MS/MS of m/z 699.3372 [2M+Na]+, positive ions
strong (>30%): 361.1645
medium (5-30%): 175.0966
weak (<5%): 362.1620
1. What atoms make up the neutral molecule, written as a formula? C19H22N4O2
2. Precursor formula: C38H44N8NaO4+
3. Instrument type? Bruker timsTOF Pro 2
4. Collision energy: 60 eV
5. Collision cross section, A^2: 251.7
